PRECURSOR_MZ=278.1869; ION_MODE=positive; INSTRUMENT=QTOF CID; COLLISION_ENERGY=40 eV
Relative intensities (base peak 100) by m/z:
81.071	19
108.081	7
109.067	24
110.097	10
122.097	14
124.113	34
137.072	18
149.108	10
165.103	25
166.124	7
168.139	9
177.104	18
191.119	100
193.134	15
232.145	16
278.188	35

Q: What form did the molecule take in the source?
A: [M+H]+
Q: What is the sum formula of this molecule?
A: C15H23N3O2
Q: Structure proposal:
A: OCCCN1CC2CCCC2(c2nnc(C3CC3)o2)C1
